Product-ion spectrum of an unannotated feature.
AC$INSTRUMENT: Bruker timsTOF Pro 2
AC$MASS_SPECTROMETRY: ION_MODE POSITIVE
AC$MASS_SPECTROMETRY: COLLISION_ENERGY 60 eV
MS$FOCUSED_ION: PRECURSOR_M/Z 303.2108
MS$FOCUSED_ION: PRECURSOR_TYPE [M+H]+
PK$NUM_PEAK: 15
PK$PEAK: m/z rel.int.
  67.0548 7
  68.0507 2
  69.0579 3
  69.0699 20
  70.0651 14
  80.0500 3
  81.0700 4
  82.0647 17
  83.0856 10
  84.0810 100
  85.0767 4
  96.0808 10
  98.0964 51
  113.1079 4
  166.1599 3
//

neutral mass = 302.2028
formula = C15H30N2O2S
rdbe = 2
groups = tertiary amine; sulfonamide; piperidine
smiles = C(CC1CCCCCC1)N1CCCC(NS(C)(=O)=O)C1
